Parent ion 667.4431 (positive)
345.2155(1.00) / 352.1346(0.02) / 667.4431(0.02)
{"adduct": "[2M+Na]+", "neutral_mass": "322.2256", "formula": "C18H30N2O3", "fragments": "345.2155 C18H30N2NaO3+", "instrument": "Bruker timsTOF Pro 2", "collision_energy": "20 eV", "ccs": "263.1"}
